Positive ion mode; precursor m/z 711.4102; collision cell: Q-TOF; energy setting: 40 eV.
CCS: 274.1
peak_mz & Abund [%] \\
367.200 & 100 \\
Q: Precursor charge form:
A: [2M+Na]+
Q: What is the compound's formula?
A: C20H28N2O3
Q: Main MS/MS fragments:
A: 367.200 C20H28N2NaO3+
